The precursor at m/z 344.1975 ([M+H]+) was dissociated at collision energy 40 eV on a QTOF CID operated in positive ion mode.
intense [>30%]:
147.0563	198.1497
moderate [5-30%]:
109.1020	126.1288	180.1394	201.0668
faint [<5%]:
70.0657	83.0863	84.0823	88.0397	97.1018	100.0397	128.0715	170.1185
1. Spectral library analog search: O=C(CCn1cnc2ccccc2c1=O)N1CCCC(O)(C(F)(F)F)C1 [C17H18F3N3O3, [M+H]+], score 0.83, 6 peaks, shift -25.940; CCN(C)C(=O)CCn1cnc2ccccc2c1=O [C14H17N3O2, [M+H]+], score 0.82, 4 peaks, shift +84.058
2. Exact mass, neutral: 343.1896
3. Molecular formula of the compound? C19H25N3O3
4. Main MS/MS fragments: 201.0668 C11H9N2O2+, 198.1497 C11H20NO2+, 180.1394 C11H18NO+, 170.1185 C9H16NO2+, 147.0563 C8H7N2O+, 126.1288 C8H16N+, 109.1020 C8H13+
5. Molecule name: 3-{3-[4-hydroxy-4-(propan-2-yl)piperidin-1-yl]-3-oxopropyl}-3,4-dihydroquinazolin-4-one
6. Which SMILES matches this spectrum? CC(C)C1(O)CCN(C(=O)CCn2cnc3ccccc3c2=O)CC1
